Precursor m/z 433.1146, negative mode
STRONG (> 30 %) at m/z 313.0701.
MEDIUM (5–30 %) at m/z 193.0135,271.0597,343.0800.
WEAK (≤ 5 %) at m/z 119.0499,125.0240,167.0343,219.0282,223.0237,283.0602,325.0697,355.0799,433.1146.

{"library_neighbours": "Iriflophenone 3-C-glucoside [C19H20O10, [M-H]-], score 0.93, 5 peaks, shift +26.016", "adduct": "[M-H]-", "formula": "C21H22O10", "precursor_ion": "C21H21O10-", "class": "Flavonoids / Flavonoid glycosides", "name": "Naringenin-6-C-glucoside", "smiles": "O=C1CC(c2ccc(O)cc2)Oc2cc(O)c(C3OC(CO)C(O)C(O)C3O)c(O)c21", "instrument": "Orbitrap ID-X", "collision_energy": "NCE 30%"}
